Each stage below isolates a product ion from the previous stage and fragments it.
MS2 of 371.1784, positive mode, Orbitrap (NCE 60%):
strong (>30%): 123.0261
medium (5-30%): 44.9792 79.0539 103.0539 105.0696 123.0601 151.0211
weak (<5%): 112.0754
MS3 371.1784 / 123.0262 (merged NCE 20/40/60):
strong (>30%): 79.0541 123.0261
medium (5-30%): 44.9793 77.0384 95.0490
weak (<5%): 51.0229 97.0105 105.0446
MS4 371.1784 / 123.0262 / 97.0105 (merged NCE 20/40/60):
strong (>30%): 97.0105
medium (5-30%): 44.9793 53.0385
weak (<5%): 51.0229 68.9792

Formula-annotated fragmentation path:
C21H27N2O2S+, minus C14H20N2O2 gives C7H7S+, minus C2H2 gives C5H5S+
Adduct: [M+H]+
Formula: C21H26N2O2S
Smiles: Cc1cccc(C(CNC(=O)c2sccc2C2CC2)N2CCOCC2)c1
